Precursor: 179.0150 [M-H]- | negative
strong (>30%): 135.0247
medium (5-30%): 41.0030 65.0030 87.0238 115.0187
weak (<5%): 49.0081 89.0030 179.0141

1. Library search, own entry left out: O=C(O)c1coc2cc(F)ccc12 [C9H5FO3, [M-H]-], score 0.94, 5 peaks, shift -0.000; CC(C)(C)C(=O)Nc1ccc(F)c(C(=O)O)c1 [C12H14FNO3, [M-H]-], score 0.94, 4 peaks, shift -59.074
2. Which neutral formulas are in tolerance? C9H5FO3 (0.0 ppm), C6H10Cl2N2 (+1.0 ppm), C7H7F3S (+1.2 ppm), C5H4N6S (+2.6 ppm), C4H6ClFN4O (+4.8 ppm)
3. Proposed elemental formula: C9H5FO3
4. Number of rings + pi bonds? 7
5. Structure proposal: O=C(O)c1cc2cccc(F)c2o1
6. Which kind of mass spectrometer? Orbitrap ID-X, MSn scans merged into one pseudo-MS2
7. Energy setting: NCE 15/20/40/60 merged
